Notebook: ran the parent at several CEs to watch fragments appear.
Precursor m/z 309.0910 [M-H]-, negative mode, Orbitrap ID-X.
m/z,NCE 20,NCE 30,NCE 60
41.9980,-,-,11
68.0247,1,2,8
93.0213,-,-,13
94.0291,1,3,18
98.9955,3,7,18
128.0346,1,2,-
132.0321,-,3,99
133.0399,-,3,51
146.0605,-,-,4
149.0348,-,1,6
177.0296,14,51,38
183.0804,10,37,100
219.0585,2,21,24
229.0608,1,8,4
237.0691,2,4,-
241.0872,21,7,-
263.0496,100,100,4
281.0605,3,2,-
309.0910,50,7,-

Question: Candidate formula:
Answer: C14H18N2O4S
Question: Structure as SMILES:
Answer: CCOC(=O)CNC(=O)c1ccnc(OC2CCSC2)c1
